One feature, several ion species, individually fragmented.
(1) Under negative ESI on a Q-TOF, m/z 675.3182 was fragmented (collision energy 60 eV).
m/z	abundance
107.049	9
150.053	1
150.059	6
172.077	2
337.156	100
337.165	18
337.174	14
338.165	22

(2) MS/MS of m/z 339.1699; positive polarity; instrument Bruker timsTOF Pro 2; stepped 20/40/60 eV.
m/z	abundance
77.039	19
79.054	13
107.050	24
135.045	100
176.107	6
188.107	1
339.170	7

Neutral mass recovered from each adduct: 338.1627 from 675.3182 as [2M-H]-, 338.1626 from 339.1699 as [M+H]+.
{"formula": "C20H22N2O3", "fragments": "from the [2M-H]- precursor, 337.156 C20H21N2O3-, 107.049 C7H7O-", "smiles": "Cc1c(O)cccc1C(=O)NCC1CC(=O)N(C)C1c1ccccc1", "name": "3-hydroxy-2-methyl-N-[(1-methyl-5-oxo-2-phenylpyrrolidin-3-yl)methyl]benzamide"}
